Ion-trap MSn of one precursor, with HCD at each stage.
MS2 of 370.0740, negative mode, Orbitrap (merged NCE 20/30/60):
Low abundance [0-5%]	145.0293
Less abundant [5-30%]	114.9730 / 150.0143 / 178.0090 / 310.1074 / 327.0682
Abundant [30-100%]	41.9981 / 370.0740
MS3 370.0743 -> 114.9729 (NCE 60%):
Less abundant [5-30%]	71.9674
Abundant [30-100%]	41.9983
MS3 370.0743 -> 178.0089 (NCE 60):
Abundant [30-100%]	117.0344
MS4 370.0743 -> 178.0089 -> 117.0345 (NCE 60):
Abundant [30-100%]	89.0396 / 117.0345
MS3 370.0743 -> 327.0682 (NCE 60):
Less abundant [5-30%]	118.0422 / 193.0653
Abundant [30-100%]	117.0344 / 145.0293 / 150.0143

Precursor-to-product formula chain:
C19H16NO5S- -(C16H15O3)-> C3HNO2S-
C19H16NO5S- -(C10H10NO3)-> C9H6O2S- -(CHOS)-> C8H5O-
C19H16NO5S- -(CHNO)-> C18H15O4S-
The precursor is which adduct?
[M-H]-
State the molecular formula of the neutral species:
C19H17NO5S
What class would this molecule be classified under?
Organooxygen compounds / Carbonyl compounds
Please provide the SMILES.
COc1cccc(C(=O)COc2ccc(CC3SC(=O)NC3=O)cc2)c1
